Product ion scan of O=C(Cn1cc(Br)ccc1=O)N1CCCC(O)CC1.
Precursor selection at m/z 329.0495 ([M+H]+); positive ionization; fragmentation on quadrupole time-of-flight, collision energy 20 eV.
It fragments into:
98.097 25 C6H12N+
116.108 478 C6H14NO+
185.956 70 C6H5BrNO+
213.951 999 C7H5BrNO2+
329.049 28 C13H18BrN2O3+
CCS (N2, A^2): 162.8
